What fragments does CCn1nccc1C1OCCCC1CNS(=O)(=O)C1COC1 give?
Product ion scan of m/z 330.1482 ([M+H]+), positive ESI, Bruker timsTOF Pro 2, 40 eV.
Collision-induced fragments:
81.045 -- 44 "C4H5N2+"
97.065 -- 213 "C6H9O+"
97.077 -- 50 "C5H9N2+"
109.077 -- 115 "C6H9N2+"
135.093 -- 175 "C8H11N2+"
163.124 -- 78 "C10H15N2+"
181.134 -- 999 "C10H17N2O+"
193.134 -- 91 "C11H17N2O+"
